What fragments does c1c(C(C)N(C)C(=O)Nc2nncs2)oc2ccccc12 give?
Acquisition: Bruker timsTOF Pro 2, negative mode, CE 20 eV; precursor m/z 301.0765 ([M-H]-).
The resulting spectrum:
mz,intensity
174.0921,100
215.0825,19
242.0936,66
301.0770,85
